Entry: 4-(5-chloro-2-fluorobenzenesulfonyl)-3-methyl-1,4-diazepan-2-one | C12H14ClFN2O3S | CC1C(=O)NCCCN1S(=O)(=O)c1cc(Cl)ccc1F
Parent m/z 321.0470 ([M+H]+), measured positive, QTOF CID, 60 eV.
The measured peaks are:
128.9907 999 (C6H3ClF+)
108.9846 240
156.9973 187
192.9531 52 (C6H3ClFO2S+)
116.9907 48
144.9862 26
74.0155 24 (C6H2+)
94.0213 21 (C6H3F+)
